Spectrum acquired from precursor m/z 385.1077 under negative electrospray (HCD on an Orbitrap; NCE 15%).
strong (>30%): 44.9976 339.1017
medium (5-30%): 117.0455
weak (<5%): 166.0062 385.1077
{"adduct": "[M+HCOO]-", "candidate_formulas": "C18H17ClN4O (+1.2 ppm), C17H17N4O2P (+1.7 ppm), C13H25O6PS (-4.3 ppm); 43 CHNOPSFCl formulas within 5 ppm", "formula": "C18H17ClN4O", "groups": "urea; benzene ring; imidazole; aryl chloride", "smiles": "O=C(NCc1ccc(Cl)cc1)N1CC(n2cnc3ccccc32)C1"}
